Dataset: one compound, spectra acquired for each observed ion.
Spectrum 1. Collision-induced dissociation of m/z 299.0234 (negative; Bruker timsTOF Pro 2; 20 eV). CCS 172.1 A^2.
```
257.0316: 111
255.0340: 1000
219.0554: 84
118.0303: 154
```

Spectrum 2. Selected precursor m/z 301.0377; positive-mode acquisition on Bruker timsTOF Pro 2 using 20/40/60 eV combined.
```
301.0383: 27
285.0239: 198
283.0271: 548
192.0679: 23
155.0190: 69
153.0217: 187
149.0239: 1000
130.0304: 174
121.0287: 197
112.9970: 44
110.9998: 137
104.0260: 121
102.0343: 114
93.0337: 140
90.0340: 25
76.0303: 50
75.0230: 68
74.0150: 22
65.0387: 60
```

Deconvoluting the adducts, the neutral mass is 300.0307 from 299.0234 as [M-H]-, 300.0304 from 301.0377 as [M+H]+.
MolecularFormula: C15H9ClN2O3
Write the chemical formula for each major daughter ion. from the [M+H]+ precursor, 283.0271 C15H8ClN2O2+, 153.0217 C7H6ClN2+, 130.0304 C8H4NO+, 121.0287 C7H5O2+, 93.0337 C6H5O+
Any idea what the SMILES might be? O=C(O)c1ccccc1-c1nc(-c2ccc(Cl)cc2)no1
